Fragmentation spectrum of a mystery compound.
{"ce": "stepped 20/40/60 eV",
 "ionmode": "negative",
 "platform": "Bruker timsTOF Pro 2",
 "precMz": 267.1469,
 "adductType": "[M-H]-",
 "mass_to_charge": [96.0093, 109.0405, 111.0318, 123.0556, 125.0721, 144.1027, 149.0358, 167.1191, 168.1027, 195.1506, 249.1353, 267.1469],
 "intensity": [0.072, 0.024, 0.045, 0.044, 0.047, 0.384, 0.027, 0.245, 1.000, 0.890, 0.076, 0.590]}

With [M-H]- as the ion type, we get M = 267.1469 + 1.0073 = 268.1542.
Mass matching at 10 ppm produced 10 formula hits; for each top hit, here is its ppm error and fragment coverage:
C9H21FN4O4 -1.9 ppm, 47%
C12H20N4O3 +2.4 ppm, 100%
C10H25N2O4P -3.8 ppm, 13%
C7H21ClN8O +5.6 ppm, 55%
The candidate C12H20N4O3 wins on explained fragment intensity; error +2.4 ppm, RDBE 5.
Main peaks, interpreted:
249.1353 C12H17N4O2-, loss of water (H2O)
144.1027 C7H14NO2-, loss of C5H5N3O
96.0093 C4H2NO2-, loss of C8H17N3O
The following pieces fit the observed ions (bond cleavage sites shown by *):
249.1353 *C(=O)C(CC(C)C)N(C)C(=O)c1cn(CC)nn1
144.1027 *N(C)C(CC(C)C)C(=O)O
Note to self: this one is CCn1cc(C(=O)N(C)C(CC(C)C)C(=O)O)nn1, C12H20N4O3.
